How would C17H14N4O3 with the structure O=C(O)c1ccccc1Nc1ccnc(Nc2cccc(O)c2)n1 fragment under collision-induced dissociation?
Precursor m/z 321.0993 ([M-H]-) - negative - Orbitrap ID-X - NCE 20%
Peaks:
**MAJOR** 321.0982 [C17H13N4O3-] 277.1084 [C16H13N4O-]
**MODERATE** 303.0879 [C17H11N4O2-] 133.0404
